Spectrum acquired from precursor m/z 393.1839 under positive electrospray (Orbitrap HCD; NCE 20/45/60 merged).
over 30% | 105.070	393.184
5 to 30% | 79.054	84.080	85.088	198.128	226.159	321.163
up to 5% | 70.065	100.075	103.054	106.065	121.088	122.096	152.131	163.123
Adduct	[M+H]+
Candidate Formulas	C23H25ClN4 (-0.4 ppm), C20H28N2O4S (-0.9 ppm), C15H29ClN6O2S (+1.3 ppm), C14H29N6O3PS (+1.7 ppm), C28H24O2 (-2.6 ppm); 55 CHNOPSFCl formulas within 5 ppm
Formula	C20H28N2O4S
Fragments	321.163 C17H25N2O2S+; 105.070 C8H9+; 85.088 C5H11N+; 84.080 C5H10N+; 79.054 C6H7+
Smiles	CC1OC2(CC3CCC(C2)N3S(=O)(=O)CCc2ccccc2)CN(C)C1=O
